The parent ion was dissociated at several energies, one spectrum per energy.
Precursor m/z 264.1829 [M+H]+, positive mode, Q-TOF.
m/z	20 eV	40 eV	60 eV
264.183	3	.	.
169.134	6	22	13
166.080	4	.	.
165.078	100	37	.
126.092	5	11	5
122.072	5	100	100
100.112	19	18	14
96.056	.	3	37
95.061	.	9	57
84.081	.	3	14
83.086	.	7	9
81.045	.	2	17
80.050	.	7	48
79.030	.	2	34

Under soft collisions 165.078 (C7H9N4O+) leads; under hard collisions 122.072 (C6H8N3+) leads.
{"fragments": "169.134 C9H17N2O+, 165.078 C7H9N4O+, 126.092 C7H12NO+, 122.072 C6H8N3+, 100.112 C6H14N+, 96.056 C4H6N3+, 95.061 C5H7N2+, 84.081 C5H10N+", "formula": "C13H21N5O", "smiles": "O=C(NCCNc1ncccn1)N1CCCC(C)C1"}
